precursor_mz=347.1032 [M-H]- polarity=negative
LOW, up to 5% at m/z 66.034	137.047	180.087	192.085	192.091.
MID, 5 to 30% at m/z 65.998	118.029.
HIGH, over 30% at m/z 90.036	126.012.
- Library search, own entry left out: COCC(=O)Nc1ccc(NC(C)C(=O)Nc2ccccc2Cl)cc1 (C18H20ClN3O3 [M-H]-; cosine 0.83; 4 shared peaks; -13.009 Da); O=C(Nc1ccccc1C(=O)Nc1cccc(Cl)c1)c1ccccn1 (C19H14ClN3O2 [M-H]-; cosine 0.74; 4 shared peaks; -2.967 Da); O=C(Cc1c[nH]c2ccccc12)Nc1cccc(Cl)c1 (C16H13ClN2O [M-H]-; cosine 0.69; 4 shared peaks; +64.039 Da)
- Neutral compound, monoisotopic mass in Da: 348.1102
- Formula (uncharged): C15H17ClN6O2
- Detected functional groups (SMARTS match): amide, tertiary amine, benzene ring, piperazine, aryl chloride
- Structure, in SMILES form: O=C(CN1CCN(C(=O)c2c[nH]nn2)CC1)Nc1ccccc1Cl
- MS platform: Bruker timsTOF Pro 2
- CE: 60 eV
- Collision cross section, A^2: 189.6
